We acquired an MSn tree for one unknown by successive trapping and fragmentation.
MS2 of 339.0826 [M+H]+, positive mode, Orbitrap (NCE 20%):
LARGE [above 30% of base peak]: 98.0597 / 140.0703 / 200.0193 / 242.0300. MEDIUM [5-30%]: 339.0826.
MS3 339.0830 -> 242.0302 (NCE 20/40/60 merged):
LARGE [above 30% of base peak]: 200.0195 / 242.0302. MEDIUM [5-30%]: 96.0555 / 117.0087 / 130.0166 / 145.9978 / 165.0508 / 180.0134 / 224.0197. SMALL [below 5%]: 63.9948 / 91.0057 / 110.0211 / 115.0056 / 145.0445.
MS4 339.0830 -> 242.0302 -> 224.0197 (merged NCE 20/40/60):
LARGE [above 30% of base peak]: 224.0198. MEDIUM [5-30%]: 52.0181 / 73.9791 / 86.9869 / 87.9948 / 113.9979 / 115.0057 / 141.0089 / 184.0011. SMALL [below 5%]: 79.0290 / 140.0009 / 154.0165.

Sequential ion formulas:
C12H15ClF3N4O2+ -(C5H7NO)-> C7H8ClF3N3O+ -(H2O)-> C7H6ClF3N3+
FORMULA: C12H14ClF3N4O2
SMILES: O=C(CC1CCCC(=O)N1)Nc1nn(CC(F)(F)F)cc1Cl
